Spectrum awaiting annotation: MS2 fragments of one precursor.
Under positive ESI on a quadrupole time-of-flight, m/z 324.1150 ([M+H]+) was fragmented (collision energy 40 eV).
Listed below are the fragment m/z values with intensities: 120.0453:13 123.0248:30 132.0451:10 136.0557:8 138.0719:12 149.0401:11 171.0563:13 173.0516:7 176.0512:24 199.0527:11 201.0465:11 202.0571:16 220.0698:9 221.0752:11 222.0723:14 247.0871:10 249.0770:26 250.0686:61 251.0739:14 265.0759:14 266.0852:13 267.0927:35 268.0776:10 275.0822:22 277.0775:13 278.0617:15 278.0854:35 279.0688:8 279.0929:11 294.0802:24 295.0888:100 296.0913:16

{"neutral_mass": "323.1070", "precursor_ion": "C18H15FN3O2+", "fragments": "295.0888 C17H12FN2O2+; 294.0802 C17H11FN2O2+; 278.0854 C17H11FN2O+; 278.0617 C17H9FNO2+; 275.0822 C17H11N2O2+; 267.0927 C16H12FN2O+; 265.0759 C16H10FN2O+; 250.0686 C16H9FNO+", "formula": "C18H14FN3O2", "rdbe": "13", "groups": "lactam; phenol; benzene ring; pyrazole; aryl fluoride", "smiles": "CN1C(=O)c2[nH]nc(-c3ccccc3O)c2C1c1ccc(F)cc1"}
